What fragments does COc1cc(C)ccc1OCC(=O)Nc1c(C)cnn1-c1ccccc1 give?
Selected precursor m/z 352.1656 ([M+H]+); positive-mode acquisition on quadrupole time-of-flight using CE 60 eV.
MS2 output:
>30%	96.0560 97.0637 145.0763 172.0877
5-30%	91.0544 92.0494 106.0653 124.0511 128.0503 130.0656 132.0689 135.0444 136.0524 155.0608 157.0765 159.0925
Ion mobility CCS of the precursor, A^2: 182.4
